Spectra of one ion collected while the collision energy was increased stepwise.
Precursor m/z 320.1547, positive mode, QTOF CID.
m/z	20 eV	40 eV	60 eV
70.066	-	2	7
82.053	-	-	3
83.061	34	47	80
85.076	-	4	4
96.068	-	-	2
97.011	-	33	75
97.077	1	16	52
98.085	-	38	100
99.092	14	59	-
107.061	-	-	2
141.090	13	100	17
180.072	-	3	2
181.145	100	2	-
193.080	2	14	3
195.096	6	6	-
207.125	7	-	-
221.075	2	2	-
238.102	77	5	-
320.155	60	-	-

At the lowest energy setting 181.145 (C9H17N4+) is the base peak; at the highest, 98.085 (C5H10N2+) is.
Which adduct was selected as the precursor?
[M+H]+
Neutral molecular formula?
C15H21N5OS
Annotated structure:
CN1CCN(C(=O)NCc2ccsc2)CC1c1nccn1C
Compound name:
4-methyl-3-(1-methyl-1H-imidazol-2-yl)-N-[(thiophen-3-yl)methyl]piperazine-1-carboxamide
